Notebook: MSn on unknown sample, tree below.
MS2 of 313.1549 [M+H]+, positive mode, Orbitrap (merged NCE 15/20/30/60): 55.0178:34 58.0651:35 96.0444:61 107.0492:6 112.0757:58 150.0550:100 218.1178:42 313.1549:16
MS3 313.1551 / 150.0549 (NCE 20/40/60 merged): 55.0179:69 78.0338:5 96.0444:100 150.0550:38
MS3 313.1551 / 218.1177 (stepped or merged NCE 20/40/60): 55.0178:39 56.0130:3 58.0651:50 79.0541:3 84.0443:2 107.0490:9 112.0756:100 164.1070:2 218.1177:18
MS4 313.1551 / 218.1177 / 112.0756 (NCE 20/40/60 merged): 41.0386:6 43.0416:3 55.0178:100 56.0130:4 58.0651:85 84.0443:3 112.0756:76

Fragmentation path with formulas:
C18H21N2O3+, minus C10H13NO gives C8H8NO2+
C18H21N2O3+, minus C5H5NO gives C13H16NO2+, minus C7H6O gives C6H10NO+
{"formula": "C18H20N2O3", "smiles": "CC1CN(C(=O)CCn2ccccc2=O)Cc2ccccc2O1"}
